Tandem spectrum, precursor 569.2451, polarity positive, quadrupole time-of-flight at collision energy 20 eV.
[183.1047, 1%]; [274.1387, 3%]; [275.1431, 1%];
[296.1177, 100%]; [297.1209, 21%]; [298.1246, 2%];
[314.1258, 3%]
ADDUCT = [2M+Na]+
NEUTRAL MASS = 273.1277
FORMULA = C15H16FN3O
PRECURSOR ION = C30H32F2N6NaO2+
